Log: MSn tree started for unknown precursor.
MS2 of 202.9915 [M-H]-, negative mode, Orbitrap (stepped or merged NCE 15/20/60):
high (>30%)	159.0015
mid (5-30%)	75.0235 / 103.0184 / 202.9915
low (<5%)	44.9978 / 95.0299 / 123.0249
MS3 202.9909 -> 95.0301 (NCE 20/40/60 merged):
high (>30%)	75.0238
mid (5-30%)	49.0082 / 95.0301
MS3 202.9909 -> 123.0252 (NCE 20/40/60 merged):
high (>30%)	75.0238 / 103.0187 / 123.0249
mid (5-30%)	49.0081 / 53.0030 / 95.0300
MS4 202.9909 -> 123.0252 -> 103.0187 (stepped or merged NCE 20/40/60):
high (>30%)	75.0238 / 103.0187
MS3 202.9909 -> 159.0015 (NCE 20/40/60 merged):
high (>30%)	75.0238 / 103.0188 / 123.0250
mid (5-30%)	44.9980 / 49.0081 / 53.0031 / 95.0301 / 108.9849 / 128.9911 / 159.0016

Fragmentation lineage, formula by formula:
C8H5ClFO3- -(C2HClO3)-> C6H4F-
C8H5ClFO3- -(CHClO2)-> C7H4FO- -(FH)-> C7H3O-
C8H5ClFO3- -(CO2)-> C7H5ClFO-
FORMULA: C8H6ClFO3
SMILES: c1cc(Cl)cc(F)c1C(O)C(=O)O
